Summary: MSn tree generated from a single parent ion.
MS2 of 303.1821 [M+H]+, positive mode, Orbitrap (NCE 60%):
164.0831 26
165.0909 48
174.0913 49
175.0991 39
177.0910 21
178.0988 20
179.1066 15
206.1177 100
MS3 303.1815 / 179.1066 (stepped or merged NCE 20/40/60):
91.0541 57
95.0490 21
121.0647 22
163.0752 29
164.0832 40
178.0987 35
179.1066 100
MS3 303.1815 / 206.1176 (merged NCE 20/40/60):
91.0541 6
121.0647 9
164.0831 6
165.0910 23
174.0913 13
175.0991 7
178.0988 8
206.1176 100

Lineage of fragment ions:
C16H23N4O2+, minus C5H8N4 gives C11H15O2+
C16H23N4O2+, minus C4H7N3 gives C12H16NO2+
Formula: C16H22N4O2
Smiles: COc1cc2c(cc1OC)CN(Cc1nnc(C)n1C)CC2
